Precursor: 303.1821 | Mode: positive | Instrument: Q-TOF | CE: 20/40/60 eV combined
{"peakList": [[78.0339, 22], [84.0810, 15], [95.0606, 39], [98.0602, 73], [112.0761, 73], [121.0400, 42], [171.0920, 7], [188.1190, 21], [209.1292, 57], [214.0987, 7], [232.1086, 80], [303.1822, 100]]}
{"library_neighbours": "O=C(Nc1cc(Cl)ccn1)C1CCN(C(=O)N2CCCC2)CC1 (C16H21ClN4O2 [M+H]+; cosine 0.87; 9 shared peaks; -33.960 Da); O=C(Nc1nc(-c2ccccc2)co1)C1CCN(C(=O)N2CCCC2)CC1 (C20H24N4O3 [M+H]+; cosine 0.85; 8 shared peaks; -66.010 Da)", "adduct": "[M+H]+", "formula": "C16H22N4O2", "diagnostic_ions": "84.0810 = tetrahydropyridinium (piperidine type)", "smiles": "O=C(Nc1ccccn1)C1CCN(C(=O)N2CCCC2)CC1"}
